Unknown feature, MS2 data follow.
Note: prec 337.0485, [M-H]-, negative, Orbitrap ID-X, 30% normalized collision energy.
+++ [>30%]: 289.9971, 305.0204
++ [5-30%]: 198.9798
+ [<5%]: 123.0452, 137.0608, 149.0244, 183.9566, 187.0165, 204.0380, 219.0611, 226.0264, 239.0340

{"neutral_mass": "338.0557", "precursor_ion": "C16H14ClO6-", "fragments": "305.0204 C15H10ClO5-, 289.9971 C14H7ClO5-, 239.0340 C14H7O4-, 198.9798 C8H4ClO4-, 149.0244 C8H5O3-", "neutral_losses": "CH4O (methanol) to 305.0204", "formula": "C16H15ClO6", "rdbe": "9", "class": "Benzene and substituted derivatives / Benzophenones", "np_class": "Polyketides / Phloroglucinols / Acyl phloroglucinols", "groups": "ketone, phenol, methoxy, benzene ring, aryl chloride", "smiles": "COc1cc(O)c(C(=O)c2c(C)cc(O)cc2OC)c(O)c1Cl", "name": "Griseophenone B", "main_family": "Trichocomaceae"}
